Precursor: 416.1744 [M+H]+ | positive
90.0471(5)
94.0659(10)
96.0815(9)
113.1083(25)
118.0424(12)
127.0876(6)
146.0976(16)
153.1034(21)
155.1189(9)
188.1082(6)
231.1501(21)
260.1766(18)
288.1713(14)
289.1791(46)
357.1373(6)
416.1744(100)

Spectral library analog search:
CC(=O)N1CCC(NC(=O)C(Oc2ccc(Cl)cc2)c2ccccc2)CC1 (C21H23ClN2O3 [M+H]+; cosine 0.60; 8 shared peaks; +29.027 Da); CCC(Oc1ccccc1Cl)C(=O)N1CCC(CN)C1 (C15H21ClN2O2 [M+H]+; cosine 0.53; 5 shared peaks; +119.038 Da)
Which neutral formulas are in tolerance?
C22H26ClN3O3 (+2.1 ppm), C19H27ClF5NO (-7.2 ppm), C17H22N9O2P (+9.0 ppm); 124 CHNOPSFCl formulas within 10 ppm
Determine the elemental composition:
C22H26ClN3O3
Product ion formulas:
288.1713 C16H22N3O2+; 260.1766 C15H22N3O+; 155.1189 C8H15N2O+; 153.1034 C8H13N2O+; 146.0976 C10H12N+; 113.1083 C6H13N2+; 96.0815 C6H10N+; 94.0659 C6H8N+
In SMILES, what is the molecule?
CNC(=O)CN1CCC(NC(=O)C(Oc2ccc(Cl)cc2)c2ccccc2)CC1
Which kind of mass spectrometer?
Bruker timsTOF Pro 2
Collision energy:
stepped 20/40/60 eV
Collision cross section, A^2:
207.1
